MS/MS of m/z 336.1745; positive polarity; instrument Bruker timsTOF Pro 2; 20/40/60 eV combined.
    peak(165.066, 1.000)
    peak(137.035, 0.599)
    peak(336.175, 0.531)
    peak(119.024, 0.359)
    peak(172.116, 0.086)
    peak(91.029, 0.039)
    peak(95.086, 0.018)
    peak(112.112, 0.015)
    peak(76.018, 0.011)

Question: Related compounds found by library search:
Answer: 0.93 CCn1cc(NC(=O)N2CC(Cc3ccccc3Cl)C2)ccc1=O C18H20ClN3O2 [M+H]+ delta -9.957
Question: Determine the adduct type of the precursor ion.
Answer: [M+H]+
Question: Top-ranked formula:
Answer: C17H25N3O2S
Question: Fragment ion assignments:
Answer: 172.116 C9H18NS+, 165.066 C8H9N2O2+, 137.035 C6H5N2O2+, 119.024 C6H3N2O+, 91.029 C5H3N2+
Question: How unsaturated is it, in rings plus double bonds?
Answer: 7
Question: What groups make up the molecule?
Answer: urea, thioether, pyridine
Question: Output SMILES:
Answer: S1CCN(C(=O)Nc2ccc(=O)n(CC)c2)CC12CCCCC2
Question: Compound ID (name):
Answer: N-(1-ethyl-6-oxo-1,6-dihydropyridin-3-yl)-1-thia-4-azaspiro[5.5]undecane-4-carboxamide
